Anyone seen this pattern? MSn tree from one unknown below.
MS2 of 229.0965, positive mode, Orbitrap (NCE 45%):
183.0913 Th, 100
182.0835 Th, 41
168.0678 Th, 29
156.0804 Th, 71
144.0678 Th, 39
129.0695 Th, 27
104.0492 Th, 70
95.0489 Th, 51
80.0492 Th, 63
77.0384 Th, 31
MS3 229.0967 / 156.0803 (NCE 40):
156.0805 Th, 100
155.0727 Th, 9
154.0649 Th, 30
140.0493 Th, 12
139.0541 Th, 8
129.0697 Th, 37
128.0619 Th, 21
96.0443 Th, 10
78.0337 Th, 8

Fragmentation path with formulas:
C13H13N2O2+, minus C2H3NO2 gives C11H10N+
1. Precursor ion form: [M+H]+
2. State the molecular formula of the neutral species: C13H12N2O2
3. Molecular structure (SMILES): C(=O)(O)C1CC1c1cnn(-c2ccccc2)c1
